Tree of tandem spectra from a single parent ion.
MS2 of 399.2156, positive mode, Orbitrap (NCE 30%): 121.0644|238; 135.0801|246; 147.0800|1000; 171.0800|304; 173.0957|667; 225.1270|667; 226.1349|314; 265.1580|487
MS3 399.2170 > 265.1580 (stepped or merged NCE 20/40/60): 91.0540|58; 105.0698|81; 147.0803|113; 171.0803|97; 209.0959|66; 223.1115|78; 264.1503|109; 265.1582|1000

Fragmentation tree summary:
C24H31O5+ -(C5H10O4)-> C19H21O+
Adduct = [M+H-H2O]+
Formula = C24H32O6
Class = Steroids and steroid derivatives / Hydroxysteroids
Smiles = OCC(=O)C12OC(C)(C)OC1CC1C3CCC4=CC(=O)C=CC4(C)C3C(O)CC12C
Name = Desonide
